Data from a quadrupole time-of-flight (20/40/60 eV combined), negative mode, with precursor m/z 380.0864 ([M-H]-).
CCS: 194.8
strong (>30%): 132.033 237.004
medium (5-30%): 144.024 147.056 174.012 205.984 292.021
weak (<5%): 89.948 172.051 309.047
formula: C15H19N5O3S2
fragments: 292.021 C12H10N3O2S2-, 205.984 C8H4N3S2-
smiles: CCNC(=O)NC(=O)C(C)Sc1nnc(Nc2ccccc2OC)s1
